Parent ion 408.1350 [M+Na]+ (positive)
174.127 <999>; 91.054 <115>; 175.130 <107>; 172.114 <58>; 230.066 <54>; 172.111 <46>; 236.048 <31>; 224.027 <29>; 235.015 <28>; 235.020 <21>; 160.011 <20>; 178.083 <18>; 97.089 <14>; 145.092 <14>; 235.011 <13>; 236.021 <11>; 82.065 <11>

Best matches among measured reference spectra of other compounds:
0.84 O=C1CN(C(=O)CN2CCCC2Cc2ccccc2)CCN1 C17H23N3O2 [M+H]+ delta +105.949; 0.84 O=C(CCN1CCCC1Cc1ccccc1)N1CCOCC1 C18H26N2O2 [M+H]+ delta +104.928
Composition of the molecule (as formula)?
C20H23N3O3S
What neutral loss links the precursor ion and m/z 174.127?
C8H7N2NaO3S
Are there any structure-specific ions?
91.054 = benzyl/tropylium
In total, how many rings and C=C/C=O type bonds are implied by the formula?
11
Structure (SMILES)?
CC(NS(=O)(=O)Cc1noc2ccccc12)c1cccc(N2CCCC2)c1
Instrument:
Bruker timsTOF Pro 2
CE:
40 eV
CCS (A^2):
192.1
